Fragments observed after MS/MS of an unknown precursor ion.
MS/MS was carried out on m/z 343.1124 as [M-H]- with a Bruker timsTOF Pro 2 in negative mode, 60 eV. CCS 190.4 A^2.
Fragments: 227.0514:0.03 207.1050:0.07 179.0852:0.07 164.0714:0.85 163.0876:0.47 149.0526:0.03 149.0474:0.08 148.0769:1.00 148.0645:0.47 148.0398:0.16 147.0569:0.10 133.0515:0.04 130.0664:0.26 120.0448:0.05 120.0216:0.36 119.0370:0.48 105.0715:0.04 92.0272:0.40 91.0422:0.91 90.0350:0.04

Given [M-H]-, one obtains M = 343.1124 + 1.0073 = 344.1197 Da.
Accurate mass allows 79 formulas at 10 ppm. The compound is C18H20N2O3S (+0.6 ppm, 10 rings plus double bonds).
Sub-formulas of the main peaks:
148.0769 C9H10NO-, loss of C9H9NO2S
133.0515 C8H7NO-, loss of C10H12NO2S
130.0664 C9H8N-, loss of C9H11NO3S
105.0715 C8H9-, loss of C10H10N2O3S
Assign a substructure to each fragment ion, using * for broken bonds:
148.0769 *c1ccc(C(=O)N(C)C)cc1
130.0664 *NCC1Cc2ccccc21
105.0715 *C1Cc2ccccc21
The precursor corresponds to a C18H20N2O3S species with structure CN(C)C(=O)c1ccc(S(=O)(=O)NCC2Cc3ccccc32)cc1.
